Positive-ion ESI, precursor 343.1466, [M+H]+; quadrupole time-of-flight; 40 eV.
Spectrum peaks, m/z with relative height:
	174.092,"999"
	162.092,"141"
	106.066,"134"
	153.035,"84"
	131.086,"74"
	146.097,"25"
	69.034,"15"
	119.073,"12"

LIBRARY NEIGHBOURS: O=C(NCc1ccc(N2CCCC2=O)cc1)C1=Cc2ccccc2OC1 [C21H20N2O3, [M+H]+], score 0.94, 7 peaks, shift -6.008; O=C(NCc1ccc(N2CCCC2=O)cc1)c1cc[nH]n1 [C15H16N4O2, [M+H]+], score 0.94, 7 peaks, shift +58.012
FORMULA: C19H19FN2O3
SMILES: COc1ccc(C(=O)NCc2ccc(N3CCCC3=O)cc2)c(F)c1
